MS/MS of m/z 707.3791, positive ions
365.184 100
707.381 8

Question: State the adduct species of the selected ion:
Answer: [2M+Na]+
Question: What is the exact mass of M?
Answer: 342.1943
Question: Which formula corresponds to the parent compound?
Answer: C20H26N2O3
Question: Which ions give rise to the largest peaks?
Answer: 365.184 C20H26N2NaO3+
Question: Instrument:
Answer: Bruker timsTOF Pro 2
Question: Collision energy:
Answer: 20 eV
Question: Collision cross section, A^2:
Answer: 259.9
